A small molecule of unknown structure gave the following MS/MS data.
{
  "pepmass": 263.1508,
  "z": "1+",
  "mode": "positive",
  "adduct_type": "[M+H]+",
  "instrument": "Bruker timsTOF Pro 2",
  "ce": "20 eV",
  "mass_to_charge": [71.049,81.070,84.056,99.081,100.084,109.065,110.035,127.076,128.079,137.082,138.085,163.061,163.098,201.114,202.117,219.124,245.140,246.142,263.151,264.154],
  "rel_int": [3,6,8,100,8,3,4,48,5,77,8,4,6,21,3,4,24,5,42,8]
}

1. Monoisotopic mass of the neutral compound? 262.1430
2. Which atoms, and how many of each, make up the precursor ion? C13H19N4O2+
3. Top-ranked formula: C13H18N4O2
4. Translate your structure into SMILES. CC1OCCCC1C(=O)Nc1ccn(CCC#N)n1
5. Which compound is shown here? N-[1-(2-cyanoethyl)-1H-pyrazol-3-yl]-2-methyloxane-3-carboxamide
